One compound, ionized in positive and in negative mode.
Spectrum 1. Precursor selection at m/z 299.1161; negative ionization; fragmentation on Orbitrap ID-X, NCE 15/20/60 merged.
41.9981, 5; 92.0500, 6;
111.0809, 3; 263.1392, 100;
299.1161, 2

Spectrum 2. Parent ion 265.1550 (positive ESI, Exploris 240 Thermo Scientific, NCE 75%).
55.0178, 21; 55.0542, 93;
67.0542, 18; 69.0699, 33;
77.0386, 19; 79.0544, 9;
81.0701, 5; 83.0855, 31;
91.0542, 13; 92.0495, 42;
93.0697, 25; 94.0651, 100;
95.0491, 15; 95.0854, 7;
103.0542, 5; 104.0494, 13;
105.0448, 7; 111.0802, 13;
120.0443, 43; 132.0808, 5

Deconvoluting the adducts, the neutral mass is 264.1467 from 299.1161 as [M+Cl]-; 264.1477 from 265.1550 as [M+H]+.
FORMULA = C14H20N2O3
FRAGMENTS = from the [M+Cl]- precursor, 263.1392 C14H19N2O3-, 111.0809 C7H11O-, 92.0500 C6H6N-, 41.9981 CNO-
CLASS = Benzenoids / Benzene and substituted derivatives
NP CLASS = Amino acids and Peptides; Small peptides
SMILES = c1ccc(NC(=O)CCCCCCC(=O)NO)cc1
NAME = Vorinostat
REPORTED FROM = Humicola fuscoatra
